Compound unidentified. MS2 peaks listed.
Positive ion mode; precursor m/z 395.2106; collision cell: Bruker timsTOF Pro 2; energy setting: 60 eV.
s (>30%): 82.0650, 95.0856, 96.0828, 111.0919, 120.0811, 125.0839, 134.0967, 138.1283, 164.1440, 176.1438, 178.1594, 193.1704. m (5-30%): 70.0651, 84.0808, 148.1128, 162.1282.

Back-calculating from [M+H]+, 395.2106 - 1.0073 yields a neutral mass of 394.2033 Da.
formula_candidates=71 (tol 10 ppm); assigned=C21H31ClN2O3; error=+2.5 ppm; rdbe=7
Consistent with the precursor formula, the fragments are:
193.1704 C12H21N2+, loss of C9H11ClO3
178.1594 C12H20N+, loss of C9H12ClNO3
176.1438 C12H18N+, loss of C9H14ClNO3
164.1440 C11H18N+, loss of C10H14ClNO3
138.1283 C9H16N+, loss of C12H16ClNO3
120.0811 C8H10N+, loss of C13H22ClNO3
95.0856 C7H11+, loss of C14H21ClN2O3
Which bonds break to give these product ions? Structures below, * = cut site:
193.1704 *NC1CCN(CC2(*)CCCCC2)CC1
178.1594 *C1CCN(CC2(*)CCCCC2)CC1
176.1438 *C1CCN(CC2(*)CCCCC2)CC1
95.0856 *CC1(*)CCCCC1
Compound: CC(Oc1ccccc1Cl)C(=O)NC1CCN(CC2(O)CCCCC2)CC1; Formula: C21H31ClN2O3
